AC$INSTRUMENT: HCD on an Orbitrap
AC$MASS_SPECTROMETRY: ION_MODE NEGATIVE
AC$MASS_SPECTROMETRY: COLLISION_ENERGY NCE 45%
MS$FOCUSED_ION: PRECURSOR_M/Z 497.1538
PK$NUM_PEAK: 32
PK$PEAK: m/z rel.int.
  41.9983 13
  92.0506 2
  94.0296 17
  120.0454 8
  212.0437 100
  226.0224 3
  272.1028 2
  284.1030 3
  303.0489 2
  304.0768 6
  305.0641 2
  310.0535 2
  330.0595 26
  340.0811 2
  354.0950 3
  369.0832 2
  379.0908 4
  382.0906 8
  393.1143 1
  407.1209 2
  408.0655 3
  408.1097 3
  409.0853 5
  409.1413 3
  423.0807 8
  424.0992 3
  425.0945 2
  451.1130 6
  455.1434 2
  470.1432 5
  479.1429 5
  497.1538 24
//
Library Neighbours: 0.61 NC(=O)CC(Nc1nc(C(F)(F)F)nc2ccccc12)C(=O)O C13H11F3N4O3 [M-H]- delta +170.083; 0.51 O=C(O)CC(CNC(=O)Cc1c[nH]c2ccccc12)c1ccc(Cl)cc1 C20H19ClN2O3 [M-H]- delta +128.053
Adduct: [M-H]-
Neutral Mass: 498.1627
Formula: C24H21F3N6O3
Rdbe: 16
Smiles: CCOCCn1cc(C(=O)Nc2ccc(-n3nc(-c4cccnc4)cc3C(F)(F)F)cn2)ccc1=O
